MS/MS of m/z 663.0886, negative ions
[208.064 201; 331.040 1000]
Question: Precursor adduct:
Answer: [2M-H]-
Question: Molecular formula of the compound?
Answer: C15H12N2O5S
Question: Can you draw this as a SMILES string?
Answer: COc1cc(C#N)ccc1S(=O)(=O)Nc1cccc(C(=O)O)c1
Question: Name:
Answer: 3-(4-cyano-2-methoxybenzenesulfonamido)benzoic acid
Question: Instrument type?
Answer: Bruker timsTOF Pro 2
Question: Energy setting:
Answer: stepped 20/40/60 eV
Question: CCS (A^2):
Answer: 235.8
